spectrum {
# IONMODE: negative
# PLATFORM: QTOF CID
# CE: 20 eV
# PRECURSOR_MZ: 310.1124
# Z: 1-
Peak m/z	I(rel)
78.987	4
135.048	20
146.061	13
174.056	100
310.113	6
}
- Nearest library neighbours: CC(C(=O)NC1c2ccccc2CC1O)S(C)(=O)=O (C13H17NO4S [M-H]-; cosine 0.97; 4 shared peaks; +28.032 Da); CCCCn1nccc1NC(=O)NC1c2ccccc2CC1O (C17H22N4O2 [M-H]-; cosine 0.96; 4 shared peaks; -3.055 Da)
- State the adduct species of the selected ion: [M-H]-
- Calc. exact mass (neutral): 311.1191
- Suggest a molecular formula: C15H21NO4S
- Which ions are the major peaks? 174.056 C10H8NO2-, 146.061 C9H8NO-, 135.048 C5H11O2S-, 78.987 CH3O2S-
- What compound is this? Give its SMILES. CC(C)(C)S(=O)(=O)CC(=O)NC1c2ccccc2CC1O
